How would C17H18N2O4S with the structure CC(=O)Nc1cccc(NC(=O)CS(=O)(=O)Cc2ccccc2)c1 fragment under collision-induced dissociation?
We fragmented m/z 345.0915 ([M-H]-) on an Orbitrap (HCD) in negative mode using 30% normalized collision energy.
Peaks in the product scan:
63.9618:248 105.0703:25 133.0399:31 169.0320:86 175.0503:999 195.0112:84
